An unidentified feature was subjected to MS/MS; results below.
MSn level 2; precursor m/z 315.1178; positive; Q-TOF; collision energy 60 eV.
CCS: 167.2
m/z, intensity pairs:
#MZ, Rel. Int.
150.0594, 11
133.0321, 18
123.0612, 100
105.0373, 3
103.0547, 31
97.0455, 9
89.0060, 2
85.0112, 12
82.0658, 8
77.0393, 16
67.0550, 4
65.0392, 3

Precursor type [M+H]+; M(neutral) = 315.1178 - 1.0073 = 314.1105 Da.
Mass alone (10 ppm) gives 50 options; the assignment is C14H19FN2O3S, error +1.5 ppm, RDBE 6.
Going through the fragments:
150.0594 C5H12NO2S+, loss of C9H8FNO
133.0321 C5H9O2S+, loss of C9H11FN2O
123.0612 C8H8F+, loss of C6H12N2O3S
103.0547 C8H7+, loss of C6H13FN2O3S
85.0112 C4H5S+, loss of C10H15FN2O3
Fragment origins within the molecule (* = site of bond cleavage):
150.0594 *NCC1CCCS1(=O)=O
133.0321 *CC1CCCS1(=O)=O
123.0612 *Cc1ccc(C)c(F)c1
103.0547 *Cc1ccc(C)c(*)c1
Final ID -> Cc1ccc(CNC(=O)NCC2CCCS2(=O)=O)cc1F | C14H19FN2O3S
